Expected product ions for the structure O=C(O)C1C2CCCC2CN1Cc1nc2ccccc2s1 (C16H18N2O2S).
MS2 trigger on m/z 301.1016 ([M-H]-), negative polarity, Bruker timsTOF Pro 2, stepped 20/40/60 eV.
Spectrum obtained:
+++ [> 30 %]	134.0072	301.1022
++ [5–30 %]	148.0227	257.1125
+ [≤ 5 %]	283.0897
Collision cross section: 175.7
